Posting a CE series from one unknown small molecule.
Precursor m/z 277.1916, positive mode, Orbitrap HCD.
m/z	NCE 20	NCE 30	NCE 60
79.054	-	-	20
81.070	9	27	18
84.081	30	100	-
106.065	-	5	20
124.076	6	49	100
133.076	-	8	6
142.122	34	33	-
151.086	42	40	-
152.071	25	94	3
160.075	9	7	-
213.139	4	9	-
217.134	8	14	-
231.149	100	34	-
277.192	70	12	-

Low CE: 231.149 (C14H19N2O+) most intense. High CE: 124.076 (C7H10NO+) most intense.
Note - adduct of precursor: [M+H]+. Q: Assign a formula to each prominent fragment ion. 231.149 C14H19N2O+; 217.134 C13H17N2O+; 152.071 C8H10NO2+; 151.086 C8H11N2O+; 142.122 C8H16NO+; 124.076 C7H10NO+; 106.065 C7H8N+; 84.081 C5H10N+. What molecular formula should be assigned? C16H24N2O2. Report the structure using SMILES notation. CCOC1CCCCC1NC(=O)c1ncc(C)cc1C.
